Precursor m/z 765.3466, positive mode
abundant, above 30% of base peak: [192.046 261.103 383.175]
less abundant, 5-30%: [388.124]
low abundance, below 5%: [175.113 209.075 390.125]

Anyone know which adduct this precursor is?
[2M+H]+
Molecular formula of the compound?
C22H23FN2O3
Determine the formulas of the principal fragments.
261.103 C14H14FN2O2+, 192.046 C10H7FNO2+
Elucidated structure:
CCOc1ccc(C2CCCN2C(=O)c2cc3c(cc2F)NC(=O)CC3)cc1
What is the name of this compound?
6-[2-(4-ethoxyphenyl)pyrrolidine-1-carbonyl]-7-fluoro-1,2,3,4-tetrahydroquinolin-2-one
MS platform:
Bruker timsTOF Pro 2
Collision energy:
40 eV
CCS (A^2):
280.9
